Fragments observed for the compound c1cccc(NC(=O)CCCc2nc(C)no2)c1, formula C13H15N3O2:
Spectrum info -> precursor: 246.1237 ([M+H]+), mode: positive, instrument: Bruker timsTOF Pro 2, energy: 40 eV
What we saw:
strong (>30%): 153.067 130.065 125.071 111.057 97.076 94.065 83.024 82.053 77.039 69.034
medium (5-30%): 82.065
CCS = 154.9
